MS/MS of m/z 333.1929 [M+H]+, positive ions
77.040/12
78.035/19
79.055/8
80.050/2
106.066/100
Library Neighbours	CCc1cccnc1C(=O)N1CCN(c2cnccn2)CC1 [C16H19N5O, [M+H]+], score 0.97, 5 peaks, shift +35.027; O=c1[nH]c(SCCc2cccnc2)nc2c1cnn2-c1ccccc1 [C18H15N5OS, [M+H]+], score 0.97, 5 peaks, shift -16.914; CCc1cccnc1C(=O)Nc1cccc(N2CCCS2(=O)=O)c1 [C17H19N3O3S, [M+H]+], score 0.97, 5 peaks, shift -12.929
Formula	C17H24N4O3
Smiles	CCc1cccnc1C(=O)N1CCC2C(C1)NC(=O)N2CCOC
Instrument	Bruker timsTOF Pro 2
Collision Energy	60 eV
Ccs	171.0
